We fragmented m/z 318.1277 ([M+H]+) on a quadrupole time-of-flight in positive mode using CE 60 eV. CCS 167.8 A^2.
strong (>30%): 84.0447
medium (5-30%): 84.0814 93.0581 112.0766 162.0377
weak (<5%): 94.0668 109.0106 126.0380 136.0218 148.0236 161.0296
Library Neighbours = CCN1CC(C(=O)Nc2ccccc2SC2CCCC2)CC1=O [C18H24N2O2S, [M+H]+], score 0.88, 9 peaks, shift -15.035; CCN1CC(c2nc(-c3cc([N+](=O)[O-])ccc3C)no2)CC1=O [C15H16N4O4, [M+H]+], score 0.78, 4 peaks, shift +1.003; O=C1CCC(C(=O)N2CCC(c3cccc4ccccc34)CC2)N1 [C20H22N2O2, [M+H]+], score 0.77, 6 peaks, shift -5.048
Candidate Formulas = C11H22F2NO5P (+0.2 ppm), C8H21ClFN7OS (+1.1 ppm), C16H19N3O2S (+2.0 ppm), C14H24NO3PS (-3.2 ppm), C10H19ClF3N5O (-8.2 ppm); 48 CHNOPSFCl formulas within 10 ppm
Formula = C16H19N3O2S
Fragments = 162.0377 C9H8NS+, 112.0766 C6H10NO+, 93.0581 C6H7N+, 84.0814 C5H10N+, 84.0447 C4H6NO+
Groups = amide; lactam; nitrile; thioether; benzene ring
Smiles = c1ccc(NC(=O)C2CC(=O)N(CC)C2)c(SCCC#N)c1
Name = N-{2-[(2-cyanoethyl)sulfanyl]phenyl}-1-ethyl-5-oxopyrrolidine-3-carboxamide
